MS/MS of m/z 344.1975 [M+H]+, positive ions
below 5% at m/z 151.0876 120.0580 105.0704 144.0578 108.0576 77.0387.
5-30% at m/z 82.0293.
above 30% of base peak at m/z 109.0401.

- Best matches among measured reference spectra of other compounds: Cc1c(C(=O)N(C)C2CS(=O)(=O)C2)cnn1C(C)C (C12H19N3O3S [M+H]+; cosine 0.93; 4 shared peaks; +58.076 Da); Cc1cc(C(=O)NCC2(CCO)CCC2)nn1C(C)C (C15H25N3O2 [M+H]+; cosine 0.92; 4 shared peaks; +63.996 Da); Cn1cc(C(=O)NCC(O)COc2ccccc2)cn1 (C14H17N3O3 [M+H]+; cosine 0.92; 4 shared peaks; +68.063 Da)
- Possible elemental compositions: C19H25N3O3 (+1.8 ppm), C16H32ClF2NS (-2.9 ppm), C14H23F2N7O (-8.7 ppm), C24H25NO (-9.9 ppm); 40 CHNOPSFCl formulas within 10 ppm
- Elemental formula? C19H25N3O3
- Assigned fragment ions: 151.0876 C8H11N2O+, 109.0401 C5H5N2O+, 82.0293 C4H4NO+
- Give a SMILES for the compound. COc1cccc(C2CC(O)CN2C(=O)c2cnn(C(C)C)c2C)c1
- Which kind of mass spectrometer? Bruker timsTOF Pro 2
- Collision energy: 60 eV
- CCS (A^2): 186.3
